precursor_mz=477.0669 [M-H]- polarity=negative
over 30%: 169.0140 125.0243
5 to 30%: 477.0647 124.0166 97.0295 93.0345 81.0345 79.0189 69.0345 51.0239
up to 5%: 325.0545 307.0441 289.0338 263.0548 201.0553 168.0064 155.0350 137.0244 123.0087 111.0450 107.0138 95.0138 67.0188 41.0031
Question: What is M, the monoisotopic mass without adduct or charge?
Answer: 478.0747
Question: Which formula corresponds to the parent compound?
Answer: C21H18O13
Question: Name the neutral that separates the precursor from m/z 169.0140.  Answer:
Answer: C14H12O8
Question: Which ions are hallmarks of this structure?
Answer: 169.0140 = gallate
Question: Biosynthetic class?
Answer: Shikimates and Phenylpropanoids; Phenolic acids (C6-C1); Gallotannins
Question: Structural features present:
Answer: carboxylic acid, ester, phenol, alcohol, benzene ring
Question: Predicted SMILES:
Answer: O=C(O)C1=CC(O)C(OC(=O)c2cc(O)c(O)c(O)c2)C(OC(=O)c2cc(O)c(O)c(O)c2)C1
Question: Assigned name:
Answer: 3,4-Di-o-galloylshikimicacid
Question: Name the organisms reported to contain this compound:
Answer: Castanopsis sieboldii, Castanopsis cuspidata
Question: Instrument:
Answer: Orbitrap ID-X, MSn scans merged into one pseudo-MS2
Question: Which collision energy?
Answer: NCE 20/30/40/60 merged
